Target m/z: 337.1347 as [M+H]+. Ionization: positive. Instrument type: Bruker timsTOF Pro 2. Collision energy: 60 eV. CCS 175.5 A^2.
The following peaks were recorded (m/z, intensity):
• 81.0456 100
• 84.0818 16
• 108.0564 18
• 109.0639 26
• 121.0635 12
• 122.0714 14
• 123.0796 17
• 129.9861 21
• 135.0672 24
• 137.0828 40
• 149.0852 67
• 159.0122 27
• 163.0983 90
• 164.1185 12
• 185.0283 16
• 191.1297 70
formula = C15H18ClFN6
smiles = CNc1cc(N2CCCC2CNc2ncc(Cl)cc2F)ncn1
